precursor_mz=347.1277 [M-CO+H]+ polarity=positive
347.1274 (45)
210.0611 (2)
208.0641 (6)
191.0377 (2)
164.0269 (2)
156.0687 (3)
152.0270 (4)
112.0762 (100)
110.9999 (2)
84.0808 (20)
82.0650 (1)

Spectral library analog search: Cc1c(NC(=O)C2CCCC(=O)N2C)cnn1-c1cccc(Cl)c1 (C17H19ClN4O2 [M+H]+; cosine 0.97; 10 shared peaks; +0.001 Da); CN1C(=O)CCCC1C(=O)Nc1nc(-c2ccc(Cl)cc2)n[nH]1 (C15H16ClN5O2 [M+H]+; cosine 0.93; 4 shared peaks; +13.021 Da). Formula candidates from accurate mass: C10H20ClF5N4O3 (+2.5 ppm), C17H24Cl2N2O3 (-2.8 ppm), C20H19FO6 (-3.3 ppm), C23H19ClN2O (-8.7 ppm); 132 CHNOPSFCl formulas within 10 ppm. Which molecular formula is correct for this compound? C17H24Cl2N2O3. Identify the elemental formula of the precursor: C16H25Cl2N2O2+. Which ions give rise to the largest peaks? 152.0270 C8H7ClN+, 112.0762 C6H10NO+, 84.0808 C5H10N+. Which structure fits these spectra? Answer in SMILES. CC1CN(C(=O)CCOc2ccc(Cl)cc2Cl)CC(C)N1CCO. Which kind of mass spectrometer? Bruker timsTOF Pro 2. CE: stepped 20/40/60 eV. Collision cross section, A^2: 188.1.
